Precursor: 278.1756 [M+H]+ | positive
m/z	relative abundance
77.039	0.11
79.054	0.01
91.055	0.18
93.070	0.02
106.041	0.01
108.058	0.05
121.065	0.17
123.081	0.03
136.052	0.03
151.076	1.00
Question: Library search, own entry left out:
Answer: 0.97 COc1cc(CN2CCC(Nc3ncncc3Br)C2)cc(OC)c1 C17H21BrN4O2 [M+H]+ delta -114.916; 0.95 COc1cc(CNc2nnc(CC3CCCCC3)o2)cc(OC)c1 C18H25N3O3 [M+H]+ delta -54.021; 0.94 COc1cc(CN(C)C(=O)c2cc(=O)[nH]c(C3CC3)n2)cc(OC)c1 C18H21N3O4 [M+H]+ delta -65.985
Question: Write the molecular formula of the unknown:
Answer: C16H23NO3
Question: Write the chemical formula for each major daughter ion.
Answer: 151.076 C9H11O2+; 136.052 C8H8O2+; 121.065 C8H9O+; 108.058 C7H8O+; 91.055 C7H7+; 77.039 C6H5+
Question: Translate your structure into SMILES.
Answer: COc1cc(CN2CCC(O)(C3CC3)C2)cc(OC)c1
Question: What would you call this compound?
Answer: 3-cyclopropyl-1-[(3,5-dimethoxyphenyl)methyl]pyrrolidin-3-ol
Question: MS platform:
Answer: Bruker timsTOF Pro 2
Question: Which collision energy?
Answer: 40 eV
Question: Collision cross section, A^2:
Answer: 170.7
